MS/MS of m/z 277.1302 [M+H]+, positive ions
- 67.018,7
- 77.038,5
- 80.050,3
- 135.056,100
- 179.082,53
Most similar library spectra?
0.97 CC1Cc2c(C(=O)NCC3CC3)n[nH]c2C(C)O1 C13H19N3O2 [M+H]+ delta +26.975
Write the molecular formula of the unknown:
C13H16N4O3
Peak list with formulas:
179.082 C9H11N2O2+; 135.056 C7H7N2O+; 67.018 C4H3O+
Propose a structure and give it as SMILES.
CC1Cc2c(C(=O)NCc3ccon3)n[nH]c2C(C)O1
Instrument:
Bruker timsTOF Pro 2
Collision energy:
40 eV
CCS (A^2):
162.0
